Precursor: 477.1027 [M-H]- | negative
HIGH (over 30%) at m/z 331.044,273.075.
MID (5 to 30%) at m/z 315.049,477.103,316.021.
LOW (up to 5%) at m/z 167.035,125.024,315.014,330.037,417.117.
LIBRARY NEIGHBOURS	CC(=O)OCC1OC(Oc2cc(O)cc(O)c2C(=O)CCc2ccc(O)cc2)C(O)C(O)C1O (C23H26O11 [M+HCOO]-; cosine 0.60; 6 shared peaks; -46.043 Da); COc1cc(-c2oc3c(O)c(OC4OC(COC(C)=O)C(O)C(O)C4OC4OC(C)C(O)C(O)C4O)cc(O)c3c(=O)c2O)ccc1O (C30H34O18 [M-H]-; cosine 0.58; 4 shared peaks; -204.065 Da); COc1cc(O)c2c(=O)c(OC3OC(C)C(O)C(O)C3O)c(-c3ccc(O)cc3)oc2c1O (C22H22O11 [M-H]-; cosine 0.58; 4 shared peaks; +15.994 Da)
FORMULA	C22H22O12
PRECURSOR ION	C22H21O12-
FRAGMENTS	331.044 C16H11O8-; 316.021 C15H8O8-; 315.049 C16H11O7-; 273.075 C15H13O5-
INSTRUMENT	Orbitrap ID-X
COLLISION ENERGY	NCE 20
